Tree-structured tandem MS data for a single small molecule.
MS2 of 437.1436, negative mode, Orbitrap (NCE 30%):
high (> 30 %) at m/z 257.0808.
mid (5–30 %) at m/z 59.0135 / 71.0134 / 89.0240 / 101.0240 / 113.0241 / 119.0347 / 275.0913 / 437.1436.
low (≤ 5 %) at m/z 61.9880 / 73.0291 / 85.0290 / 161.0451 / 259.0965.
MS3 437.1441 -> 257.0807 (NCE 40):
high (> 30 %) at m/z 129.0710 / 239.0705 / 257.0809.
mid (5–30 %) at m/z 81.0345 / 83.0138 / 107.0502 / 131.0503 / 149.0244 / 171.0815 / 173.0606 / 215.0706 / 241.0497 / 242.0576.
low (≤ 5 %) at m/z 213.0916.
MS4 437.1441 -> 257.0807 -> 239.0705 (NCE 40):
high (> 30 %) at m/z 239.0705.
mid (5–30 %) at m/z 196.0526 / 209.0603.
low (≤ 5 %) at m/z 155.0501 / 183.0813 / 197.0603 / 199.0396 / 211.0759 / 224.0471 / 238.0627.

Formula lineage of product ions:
C21H25O10- -(C6H12O6)-> C15H13O4- -(H2O)-> C15H11O3-
Adduct: [M-H]-
Formula: C21H26O10
Class: Organoheterocyclic compounds > Benzopyrans > 1-benzopyrans
Name: Monnieriside g
Smiles: Cc1cc(=O)c2c(O)c3c(cc2o1)OC(C(C)(C)OC1OC(CO)C(O)C(O)C1O)C3
